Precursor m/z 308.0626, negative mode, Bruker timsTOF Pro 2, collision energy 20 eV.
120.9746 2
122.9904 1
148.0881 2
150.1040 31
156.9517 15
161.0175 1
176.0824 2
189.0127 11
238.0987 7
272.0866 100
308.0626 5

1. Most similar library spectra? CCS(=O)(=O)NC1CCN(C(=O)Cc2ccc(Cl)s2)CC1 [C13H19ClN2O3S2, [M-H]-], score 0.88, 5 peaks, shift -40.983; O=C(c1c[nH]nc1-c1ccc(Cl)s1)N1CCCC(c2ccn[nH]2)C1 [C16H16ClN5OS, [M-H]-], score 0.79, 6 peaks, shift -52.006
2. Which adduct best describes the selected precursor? [M-H]-
3. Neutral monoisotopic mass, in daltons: 309.0703
4. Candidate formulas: C14H16ClN3OS (-1.2 ppm), C10H14F2N3O4P (+2.8 ppm), C7H12F5N5OS (+5.2 ppm), C13H13FN3O3P (+6.5 ppm), C12H21ClNO2PS (-6.6 ppm); 58 CHNOPSFCl formulas within 10 ppm
5. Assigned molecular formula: C14H16ClN3OS
6. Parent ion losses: ClH (hydrogen chloride) to 272.0866
7. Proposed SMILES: O=C(Cc1ccc(Cl)s1)N1CCCCC1c1ncc[nH]1
